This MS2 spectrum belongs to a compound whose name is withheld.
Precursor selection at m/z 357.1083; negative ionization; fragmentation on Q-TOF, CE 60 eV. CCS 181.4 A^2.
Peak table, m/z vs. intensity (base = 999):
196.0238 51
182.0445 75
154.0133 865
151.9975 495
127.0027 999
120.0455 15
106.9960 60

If [M-H]- is correct, the neutral compound is 357.1083 + 1.0073 = 358.1156 Da.
Taking C19H19FN2O2S from the 101 candidates at 10 ppm (+1.3 ppm error, RDBE 11).
Interpretation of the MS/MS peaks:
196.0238 C9H7FNOS-, loss of C10H11NO
182.0445 C9H9FNS-, loss of C10H9NO2
154.0133 C7H5FNS-, loss of C12H13NO2
151.9975 C7H3FNS-, loss of C12H15NO2
127.0027 C6H4FS-, loss of C13H14N2O2
106.9960 C6H3S-, loss of C13H15FN2O2
Fragmentation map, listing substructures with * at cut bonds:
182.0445 *NC1CCSc2c(F)cccc21
127.0027 *Sc1c(*)cccc1F
Solution: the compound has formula C19H19FN2O2S and SMILES C(=O)(NCCC(=O)NC1CCSc2c(F)cccc21)c1ccccc1.
